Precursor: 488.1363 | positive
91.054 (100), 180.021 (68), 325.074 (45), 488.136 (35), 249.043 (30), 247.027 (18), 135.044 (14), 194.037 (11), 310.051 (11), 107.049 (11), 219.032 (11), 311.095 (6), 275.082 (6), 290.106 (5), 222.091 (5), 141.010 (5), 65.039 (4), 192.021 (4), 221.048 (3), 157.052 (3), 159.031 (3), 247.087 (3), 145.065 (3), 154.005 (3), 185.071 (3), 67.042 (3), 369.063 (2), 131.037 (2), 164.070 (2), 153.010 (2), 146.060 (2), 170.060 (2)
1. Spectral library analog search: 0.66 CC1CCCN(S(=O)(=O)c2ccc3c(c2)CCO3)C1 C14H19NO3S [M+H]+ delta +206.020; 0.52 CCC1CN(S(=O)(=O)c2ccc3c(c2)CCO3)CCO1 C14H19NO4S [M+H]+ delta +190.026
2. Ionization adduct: [M+H]+
3. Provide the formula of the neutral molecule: C27H22ClN3O4
4. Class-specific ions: 91.054 = benzyl/tropylium
5. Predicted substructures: carboxylic acid, amide, benzene ring, pyrazole, aryl chloride
6. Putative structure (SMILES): O=C(c1nn(C)c2c1COc1ccc(Cl)cc1-2)N(Cc1ccccc1)Cc1ccc(C(=O)O)cc1
7. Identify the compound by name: Nidufexor
8. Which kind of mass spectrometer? Orbitrap ID-X
9. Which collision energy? NCE 15/20/30/60 merged
